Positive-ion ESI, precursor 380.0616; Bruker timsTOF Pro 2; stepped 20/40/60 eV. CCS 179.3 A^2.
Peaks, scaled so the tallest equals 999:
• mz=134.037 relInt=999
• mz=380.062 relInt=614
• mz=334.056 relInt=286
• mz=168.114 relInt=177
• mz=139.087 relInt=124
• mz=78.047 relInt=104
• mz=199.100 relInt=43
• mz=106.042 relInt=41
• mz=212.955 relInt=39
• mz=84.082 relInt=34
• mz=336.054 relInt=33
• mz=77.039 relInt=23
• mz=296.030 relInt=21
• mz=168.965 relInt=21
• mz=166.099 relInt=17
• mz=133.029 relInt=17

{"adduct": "[M+H]+", "formula": "C16H18BrN3O3", "smiles": "Cc1noc(C2CCCN(C(C(=O)O)c3ccccc3Br)C2)n1"}
